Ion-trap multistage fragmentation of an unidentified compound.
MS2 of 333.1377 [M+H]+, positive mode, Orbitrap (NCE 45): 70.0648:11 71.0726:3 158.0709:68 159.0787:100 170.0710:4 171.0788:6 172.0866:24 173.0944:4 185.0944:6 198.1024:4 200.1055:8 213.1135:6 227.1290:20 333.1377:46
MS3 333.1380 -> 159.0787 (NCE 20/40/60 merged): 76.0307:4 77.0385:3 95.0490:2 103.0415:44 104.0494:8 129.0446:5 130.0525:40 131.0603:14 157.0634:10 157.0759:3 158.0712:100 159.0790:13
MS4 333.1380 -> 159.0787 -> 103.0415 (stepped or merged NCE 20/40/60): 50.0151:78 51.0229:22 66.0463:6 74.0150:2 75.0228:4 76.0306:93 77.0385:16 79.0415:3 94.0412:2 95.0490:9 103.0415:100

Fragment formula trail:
C16H21N4O2S+ -(C7H12NO2S)-> C9H9N3+ -(C2H4N2)-> C7H5N+
Question: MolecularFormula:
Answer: C16H20N4O2S
Question: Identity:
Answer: N-methyl-N-[1-(quinazolin-4-yl)pyrrolidin-3-yl]cyclopropanesulfonamide
Question: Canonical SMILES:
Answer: C1C(N(C)S(=O)(=O)C2CC2)CCN1c1ncnc2ccccc12
